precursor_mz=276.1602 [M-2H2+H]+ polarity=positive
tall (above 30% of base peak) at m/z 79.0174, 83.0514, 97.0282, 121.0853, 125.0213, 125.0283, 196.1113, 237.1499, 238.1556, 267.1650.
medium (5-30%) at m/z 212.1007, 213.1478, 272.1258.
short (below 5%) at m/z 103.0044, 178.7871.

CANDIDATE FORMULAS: C13H26FNO4 (-1.3 ppm), C16H25NO3 (+2.8 ppm), C10H26N5O2P (+6.5 ppm), C9H22FN7O2 (+8.3 ppm); 9 CHNOPSFCl formulas within 10 ppm
FORMULA: C16H25NO3
FRAGMENTS: 125.0213 C6H5O3+; 103.0044 C6HNO+; 97.0282 C5H5O2+; 79.0174 C5H3O+
RDBE: 5
NAME: 5-{[2-(2-methylpropyl)azepan-1-yl]methyl}furan-2-carboxylic acid
SMILES: c1(C(=O)O)ccc(CN2CCCCCC2CC(C)C)o1
INSTRUMENT: Bruker timsTOF Pro 2
COLLISION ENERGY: 40 eV
CCS: 139.9
